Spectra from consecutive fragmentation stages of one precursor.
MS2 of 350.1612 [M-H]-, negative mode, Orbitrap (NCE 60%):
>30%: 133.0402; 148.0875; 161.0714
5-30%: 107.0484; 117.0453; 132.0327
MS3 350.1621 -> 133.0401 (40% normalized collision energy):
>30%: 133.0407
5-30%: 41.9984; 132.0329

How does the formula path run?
C19H20N5O2- -(C12H15N3O)-> C7H5N2O-
Formula	C19H21N5O2
Smiles	CCn1c(=O)n(CC(=O)Nc2cnc(CC3CC3)nc2)c2ccccc21
